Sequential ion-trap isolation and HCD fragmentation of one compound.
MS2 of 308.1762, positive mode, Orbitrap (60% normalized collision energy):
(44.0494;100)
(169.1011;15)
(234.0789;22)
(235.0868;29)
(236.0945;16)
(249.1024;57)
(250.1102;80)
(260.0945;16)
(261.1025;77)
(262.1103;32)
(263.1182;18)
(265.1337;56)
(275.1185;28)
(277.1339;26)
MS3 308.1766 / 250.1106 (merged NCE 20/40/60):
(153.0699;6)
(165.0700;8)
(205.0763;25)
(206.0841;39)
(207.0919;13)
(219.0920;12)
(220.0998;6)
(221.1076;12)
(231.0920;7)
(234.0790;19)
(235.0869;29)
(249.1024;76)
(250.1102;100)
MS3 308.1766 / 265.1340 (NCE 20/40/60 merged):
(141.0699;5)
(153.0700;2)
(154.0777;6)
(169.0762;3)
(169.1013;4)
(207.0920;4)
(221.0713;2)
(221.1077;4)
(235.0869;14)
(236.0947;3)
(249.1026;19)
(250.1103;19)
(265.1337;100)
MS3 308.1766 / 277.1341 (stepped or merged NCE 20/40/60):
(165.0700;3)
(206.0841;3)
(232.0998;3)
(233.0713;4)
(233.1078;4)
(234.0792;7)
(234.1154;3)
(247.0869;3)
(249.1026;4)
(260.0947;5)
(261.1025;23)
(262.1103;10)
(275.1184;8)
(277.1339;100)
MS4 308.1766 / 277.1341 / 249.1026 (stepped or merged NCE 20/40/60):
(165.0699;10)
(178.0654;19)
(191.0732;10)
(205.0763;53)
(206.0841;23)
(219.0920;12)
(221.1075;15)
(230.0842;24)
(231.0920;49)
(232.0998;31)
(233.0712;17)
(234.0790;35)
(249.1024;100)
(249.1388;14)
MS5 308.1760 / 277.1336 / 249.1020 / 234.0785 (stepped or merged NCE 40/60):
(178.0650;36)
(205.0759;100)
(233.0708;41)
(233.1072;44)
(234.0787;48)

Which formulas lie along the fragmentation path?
C19H22N3O+, minus C3H8N gives C16H14N2O+
C19H22N3O+, minus C2H5N gives C17H17N2O+
C19H22N3O+, minus CH5N gives C18H17N2O+, minus C2H4 gives C16H13N2O+, minus CH3 gives C15H10N2O+
{"adduct": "[M+H]+", "formula": "C19H21N3O", "class": "Organoheterocyclic compounds > Benzazepines", "smiles": "CN1CCC(=C2c3ccccc3CCn3c(C=O)cnc32)CC1", "name": "Alcaftadine"}
